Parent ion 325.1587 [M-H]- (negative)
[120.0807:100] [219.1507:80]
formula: C16H26N2O3S
fragments: 219.1507 C13H19N2O-, 120.0807 C8H10N-
rdbe: 5
groups: amide, sulfone, tertiary amine, benzene ring
name: N-(3-ethylphenyl)-2-[(2-methanesulfonylethyl)(propan-2-yl)amino]acetamide
smiles: CCc1cccc(NC(=O)CN(CCS(C)(=O)=O)C(C)C)c1
instrument: Bruker timsTOF Pro 2
collision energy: 40 eV
ccs: 180.9
